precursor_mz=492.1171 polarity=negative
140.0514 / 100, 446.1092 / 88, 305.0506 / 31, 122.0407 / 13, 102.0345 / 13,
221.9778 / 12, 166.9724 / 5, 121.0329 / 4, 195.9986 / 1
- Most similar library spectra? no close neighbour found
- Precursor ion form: [M+HCOO]-
- Enter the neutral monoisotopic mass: 447.1184
- Best-fit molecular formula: C22H23ClFN3O2S
- Assign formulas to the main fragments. 446.1092 C22H22ClFN3O2S-; 140.0514 C7H7FNO-; 122.0407 C7H5FN-; 102.0345 C7H4N-
- Groups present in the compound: alcohol, urea, benzene ring, thiazole, aryl fluoride, aryl chloride
- Suggested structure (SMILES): CC(C)(C)c1nc(-c2cccc(Cl)c2)c(CNC(=O)Nc2ccc(CO)c(F)c2)s1
- Which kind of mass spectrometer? Orbitrap ID-X
- Collision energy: merged NCE 15/20/60
